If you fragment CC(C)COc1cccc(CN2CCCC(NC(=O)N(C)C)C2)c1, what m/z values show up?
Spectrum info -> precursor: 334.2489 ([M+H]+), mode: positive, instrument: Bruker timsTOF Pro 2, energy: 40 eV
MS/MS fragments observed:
strong (>30%): 107.0498 [C7H7O+] 163.1122 [C11H15O+]
medium (5-30%): 77.0394 [C6H5+] 79.0550 [C6H7+] 91.0550 [C7H7+] 93.0706 [C7H9+] 105.0706 [C8H9+] 107.0862 [C8H11+] 145.1018 [C11H13+] 155.1183 [C8H15N2O+] 246.1862 [C16H24NO+]
weak (<5%): 72.0453 [C3H6NO+] 121.0654 [C8H9O+] 121.1016 [C9H13+] 135.1172 [C10H15+] 289.1919 [C17H25N2O2+]
